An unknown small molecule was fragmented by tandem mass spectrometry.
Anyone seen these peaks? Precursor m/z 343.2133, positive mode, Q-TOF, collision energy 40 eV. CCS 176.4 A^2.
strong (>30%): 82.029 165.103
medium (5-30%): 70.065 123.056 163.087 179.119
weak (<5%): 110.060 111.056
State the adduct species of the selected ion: [M+H]+. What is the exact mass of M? 342.2056. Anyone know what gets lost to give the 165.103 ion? C10H14N2O. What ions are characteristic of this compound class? 70.065 = pyrrolinium (proline/pyrrolidine immonium). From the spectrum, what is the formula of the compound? C19H26N4O2. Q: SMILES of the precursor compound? o1cc(CN2CCC(Oc3cccnc3N3CCCC3)C2)c(CC)n1.
